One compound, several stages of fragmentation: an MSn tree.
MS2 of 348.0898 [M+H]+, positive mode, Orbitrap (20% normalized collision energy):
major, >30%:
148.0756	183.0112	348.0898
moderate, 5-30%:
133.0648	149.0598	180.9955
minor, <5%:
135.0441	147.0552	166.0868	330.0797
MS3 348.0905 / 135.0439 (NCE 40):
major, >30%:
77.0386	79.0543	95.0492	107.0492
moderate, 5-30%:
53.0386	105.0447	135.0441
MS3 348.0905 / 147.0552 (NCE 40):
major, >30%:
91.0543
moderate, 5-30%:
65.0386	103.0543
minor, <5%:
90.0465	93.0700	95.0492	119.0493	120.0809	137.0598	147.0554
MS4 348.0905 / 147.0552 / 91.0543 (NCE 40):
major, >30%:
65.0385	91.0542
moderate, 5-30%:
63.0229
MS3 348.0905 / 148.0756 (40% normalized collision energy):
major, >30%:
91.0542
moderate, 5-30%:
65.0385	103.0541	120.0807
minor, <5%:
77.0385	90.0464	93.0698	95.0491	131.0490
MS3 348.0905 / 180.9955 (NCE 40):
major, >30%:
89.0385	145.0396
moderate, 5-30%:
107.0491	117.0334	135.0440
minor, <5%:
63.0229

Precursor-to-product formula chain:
C17H18NO5S+, minus C9H11NO3S gives C8H7O2+
C17H18NO5S+, minus C8H8O4S gives C9H10NO+
C17H18NO5S+, minus C9H13NO2 gives C8H5O3S+
Determine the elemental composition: C17H17NO5S. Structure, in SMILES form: O=C(O)c1cccc(CCNS(=O)(=O)c2ccc3c(c2)CCO3)c1.
